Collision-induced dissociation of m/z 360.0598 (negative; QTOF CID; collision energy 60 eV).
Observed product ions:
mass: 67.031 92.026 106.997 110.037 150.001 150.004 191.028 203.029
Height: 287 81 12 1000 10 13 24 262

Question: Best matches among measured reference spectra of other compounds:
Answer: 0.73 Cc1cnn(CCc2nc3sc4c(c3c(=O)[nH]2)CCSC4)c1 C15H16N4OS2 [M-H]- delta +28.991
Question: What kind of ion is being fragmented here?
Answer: [M-H]-
Question: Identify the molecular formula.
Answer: C15H15N5O2S2
Question: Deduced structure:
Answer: NC(=O)c1cnn(CCc2nc3sc4c(c3c(=O)[nH]2)CCSC4)c1
